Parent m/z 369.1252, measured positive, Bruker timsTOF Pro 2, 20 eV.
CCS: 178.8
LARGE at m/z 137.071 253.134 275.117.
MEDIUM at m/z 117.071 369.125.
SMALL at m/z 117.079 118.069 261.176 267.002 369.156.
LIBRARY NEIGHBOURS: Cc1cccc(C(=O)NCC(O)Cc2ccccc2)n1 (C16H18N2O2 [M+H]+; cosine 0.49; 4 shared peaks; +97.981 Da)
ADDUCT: [M+Na]+
FORMULA: C18H22N2O3S
FRAGMENTS: 253.134 C16H17N2O+; 137.071 C7H9N2O+; 117.071 C9H9+
RDBE: 9
SMILES: CCS(=O)(=O)Nc1ccc(NC2CCc3ccccc32)cc1OC
